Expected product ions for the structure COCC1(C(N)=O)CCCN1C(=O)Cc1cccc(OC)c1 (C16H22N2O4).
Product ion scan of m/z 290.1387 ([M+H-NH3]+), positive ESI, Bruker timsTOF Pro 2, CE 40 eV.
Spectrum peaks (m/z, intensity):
**major [> 30 %]** 78.048 [C6H6+], 114.092 [C6H12NO+], 121.066 [C8H9O+], 154.041
